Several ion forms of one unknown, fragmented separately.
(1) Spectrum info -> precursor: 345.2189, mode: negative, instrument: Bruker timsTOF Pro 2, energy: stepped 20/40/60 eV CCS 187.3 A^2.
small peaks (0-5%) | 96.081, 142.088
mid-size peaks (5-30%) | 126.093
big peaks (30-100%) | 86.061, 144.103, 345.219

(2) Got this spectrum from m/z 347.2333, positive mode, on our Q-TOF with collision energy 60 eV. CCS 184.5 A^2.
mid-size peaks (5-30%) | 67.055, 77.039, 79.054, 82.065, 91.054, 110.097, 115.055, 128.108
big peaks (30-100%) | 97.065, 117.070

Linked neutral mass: 346.2262 from 345.2189 as [M-H]-, 346.2260 from 347.2333 as [M+H]+
{"formula": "C20H30N2O3", "fragments": "from the [M+H]+ precursor, 128.108 C7H14NO+, 117.070 C9H9+, 115.055 C9H7+, 110.097 C7H12N+, 97.065 C6H9O+", "smiles": "CN(CC1(O)CCOCC1)C(=O)NCC1(C)CCCc2ccccc21"}
